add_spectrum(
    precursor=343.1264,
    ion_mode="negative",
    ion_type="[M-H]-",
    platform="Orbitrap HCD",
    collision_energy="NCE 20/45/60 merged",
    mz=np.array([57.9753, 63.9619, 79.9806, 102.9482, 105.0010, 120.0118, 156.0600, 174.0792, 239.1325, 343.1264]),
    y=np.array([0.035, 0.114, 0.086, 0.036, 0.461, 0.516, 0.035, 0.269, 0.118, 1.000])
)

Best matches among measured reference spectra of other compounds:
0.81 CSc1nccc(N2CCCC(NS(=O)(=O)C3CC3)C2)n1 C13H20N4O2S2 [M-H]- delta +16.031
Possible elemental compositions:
C10H20F3N6O2P (-0.2 ppm), C14H24N4O2S2 (-1.1 ppm), C16H25ClN2O2S (+3.3 ppm); 35 CHNOPSFCl formulas within 5 ppm
MolecularFormula:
C14H24N4O2S2
Annotate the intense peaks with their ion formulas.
239.1325 C11H19N4S-; 120.0118 C3H6NO2S-; 105.0010 C3H5O2S-; 79.9806 H2NO2S-; 63.9619 O2S-
Write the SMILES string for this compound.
CC(C)(C)c1nnc(N2CCCC(NS(=O)(=O)C3CC3)C2)s1
